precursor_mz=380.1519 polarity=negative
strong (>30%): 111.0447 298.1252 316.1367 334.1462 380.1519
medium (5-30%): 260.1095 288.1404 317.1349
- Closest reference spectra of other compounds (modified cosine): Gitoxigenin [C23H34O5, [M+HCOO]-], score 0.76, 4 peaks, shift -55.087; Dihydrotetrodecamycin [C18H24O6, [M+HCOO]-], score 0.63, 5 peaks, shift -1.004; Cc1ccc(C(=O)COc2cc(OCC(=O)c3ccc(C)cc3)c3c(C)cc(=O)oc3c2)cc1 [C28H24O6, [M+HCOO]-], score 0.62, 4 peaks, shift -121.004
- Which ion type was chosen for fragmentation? [M+HCOO]-
- Formula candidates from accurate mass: C10H24ClF2N5O3 (+0.4 ppm), C18H22FNO4 (+1.2 ppm), C14H27ClN3O2P (+2.3 ppm); 41 CHNOPSFCl formulas within 10 ppm
- From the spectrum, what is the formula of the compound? C18H22FNO4
- Any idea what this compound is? (3R,4S,5R)-N-[3-(3-fluorophenyl)cyclopentyl]-3,4,5-trihydroxycyclohex-1-ene-1-carboxamide
- SMILES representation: O=C(NC1CCC(c2cccc(F)c2)C1)C1=CC(O)C(O)C(O)C1
- Which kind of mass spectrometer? Bruker timsTOF Pro 2
- Which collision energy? 20 eV
- Collision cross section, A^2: 190.6
